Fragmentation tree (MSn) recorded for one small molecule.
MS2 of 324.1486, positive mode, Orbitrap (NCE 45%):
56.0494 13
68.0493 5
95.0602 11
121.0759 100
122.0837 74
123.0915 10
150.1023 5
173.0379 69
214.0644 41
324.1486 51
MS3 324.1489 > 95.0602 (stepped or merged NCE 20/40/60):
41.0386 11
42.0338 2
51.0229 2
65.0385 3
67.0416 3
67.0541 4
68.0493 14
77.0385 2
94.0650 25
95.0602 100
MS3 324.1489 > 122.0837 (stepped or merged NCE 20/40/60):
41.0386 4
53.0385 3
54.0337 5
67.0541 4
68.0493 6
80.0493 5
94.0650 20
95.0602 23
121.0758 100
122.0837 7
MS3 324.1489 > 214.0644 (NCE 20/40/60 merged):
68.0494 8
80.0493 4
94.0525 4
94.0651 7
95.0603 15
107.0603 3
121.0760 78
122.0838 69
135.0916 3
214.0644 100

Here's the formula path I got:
C14H22N5O2S+ -(C9H15N3O2S)-> C5H7N2+
C14H22N5O2S+ -(C7H12N3O2S)-> C7H10N2+
C14H22N5O2S+ -(C6H10N2)-> C8H12N3O2S+
1. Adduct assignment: [M+H]+
2. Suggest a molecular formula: C14H21N5O2S
3. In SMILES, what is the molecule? Cc1cnn(CC2CN(S(=O)(=O)c3c(C)nn(C)c3C)C2)c1
